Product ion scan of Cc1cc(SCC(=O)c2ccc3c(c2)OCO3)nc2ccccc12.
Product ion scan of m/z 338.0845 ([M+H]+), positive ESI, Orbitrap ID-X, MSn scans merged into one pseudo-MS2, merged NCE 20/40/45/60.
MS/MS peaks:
51.0229 (14), 65.0385 (50), 77.0384 (8), 115.0541 (27), 121.0282 (17), 135.0439 (31), 142.0650 (16), 149.0232 (68), 160.0756 (19), 175.0450 (12), 188.0527 (58), 338.0841 (100)
